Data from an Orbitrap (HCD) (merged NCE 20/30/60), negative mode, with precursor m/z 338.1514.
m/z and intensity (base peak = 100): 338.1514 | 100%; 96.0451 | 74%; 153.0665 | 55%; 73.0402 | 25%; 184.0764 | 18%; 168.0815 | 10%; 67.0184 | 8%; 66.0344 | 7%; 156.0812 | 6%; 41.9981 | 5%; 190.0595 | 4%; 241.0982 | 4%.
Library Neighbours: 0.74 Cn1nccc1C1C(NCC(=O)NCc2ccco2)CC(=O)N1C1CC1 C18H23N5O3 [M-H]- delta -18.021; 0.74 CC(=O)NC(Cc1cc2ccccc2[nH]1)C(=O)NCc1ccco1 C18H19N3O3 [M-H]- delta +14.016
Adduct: [M-H]-
Formula: C19H21N3O3
Fragments: 184.0764 C12H10NO-; 168.0815 C12H10N-; 156.0812 C11H10N-; 153.0665 C7H9N2O2-; 96.0451 C5H6NO-; 73.0402 C2H5N2O-; 67.0184 C4H3O-; 66.0344 C4H4N-
Smiles: O=C(CCCc1c[nH]c2ccccc12)NCC(=O)NCc1ccco1
